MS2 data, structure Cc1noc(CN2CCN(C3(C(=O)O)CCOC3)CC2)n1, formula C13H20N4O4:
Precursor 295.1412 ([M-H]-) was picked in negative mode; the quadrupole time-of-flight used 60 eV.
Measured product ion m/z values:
**BIG PEAKS (over 30%)** 95.026 [C4H3N2O-], 96.034 [C4H4N2O-]
**MID-SIZE PEAKS (5 to 30%)** 67.030 [C3H3N2-], 69.046 [C3H5N2-], 82.018 [C3H2N2O-], 82.067 [C5H8N-]
**SMALL PEAKS (up to 5%)** 122.033, 135.056 [C7H7N2O-], 177.080, 183.080, 205.109 [C10H13N4O-], 206.120
